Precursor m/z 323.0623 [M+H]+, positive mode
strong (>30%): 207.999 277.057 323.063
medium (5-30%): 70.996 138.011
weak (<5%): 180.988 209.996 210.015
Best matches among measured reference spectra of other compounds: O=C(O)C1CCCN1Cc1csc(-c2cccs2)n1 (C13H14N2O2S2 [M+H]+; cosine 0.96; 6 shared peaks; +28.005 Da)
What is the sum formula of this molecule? C15H15ClN2O2S
Give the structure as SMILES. O=C(O)C1CCCN1Cc1csc(-c2ccc(Cl)cc2)n1
Give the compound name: 1-{[2-(4-chlorophenyl)-1,3-thiazol-4-yl]methyl}pyrrolidine-2-carboxylic acid
Which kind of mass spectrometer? Bruker timsTOF Pro 2
Energy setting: stepped 20/40/60 eV
Collision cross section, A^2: 173.3
